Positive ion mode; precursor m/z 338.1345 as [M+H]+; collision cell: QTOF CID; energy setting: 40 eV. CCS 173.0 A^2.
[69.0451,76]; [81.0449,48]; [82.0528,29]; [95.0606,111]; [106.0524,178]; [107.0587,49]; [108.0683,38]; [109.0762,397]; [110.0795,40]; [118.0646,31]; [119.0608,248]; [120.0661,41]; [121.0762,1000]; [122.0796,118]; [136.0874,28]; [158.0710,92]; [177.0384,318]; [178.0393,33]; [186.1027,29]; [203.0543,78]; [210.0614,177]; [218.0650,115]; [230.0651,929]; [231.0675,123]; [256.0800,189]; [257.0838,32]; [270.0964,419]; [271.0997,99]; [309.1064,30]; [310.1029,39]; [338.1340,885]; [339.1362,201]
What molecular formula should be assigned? C14H14F3N7
Ion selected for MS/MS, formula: C14H15F3N7+
Structure, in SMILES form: Cc1cc(N2CCC(c3ncc[nH]3)C2)n2nc(C(F)(F)F)nc2n1
